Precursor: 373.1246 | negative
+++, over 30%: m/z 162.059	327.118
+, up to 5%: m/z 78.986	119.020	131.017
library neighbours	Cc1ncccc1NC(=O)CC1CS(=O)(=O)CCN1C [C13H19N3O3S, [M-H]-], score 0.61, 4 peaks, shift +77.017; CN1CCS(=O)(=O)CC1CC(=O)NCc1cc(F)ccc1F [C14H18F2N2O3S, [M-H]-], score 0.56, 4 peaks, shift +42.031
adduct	[M+HCOO]-
candidate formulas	C10H16F4N6O2 (-2.1 ppm), C15H21FN2O3S (+2.1 ppm), C9H22FN6O2PS (+5.3 ppm), C15H21F5S (-6.1 ppm), C8H22ClN8O2P (-8.5 ppm); 59 CHNOPSFCl formulas within 10 ppm
formula	C15H21FN2O3S
fragments	327.118 C15H20FN2O3S-; 162.059 C6H12NO2S-; 131.017 C5H7O2S-; 78.986 CH3O2S-
rdbe	6
smiles	N(Cc1ccc(F)c(C)c1)C(=O)CC1CS(=O)(=O)CCN1C
instrument	Bruker timsTOF Pro 2
collision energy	20 eV
ccs	185.2
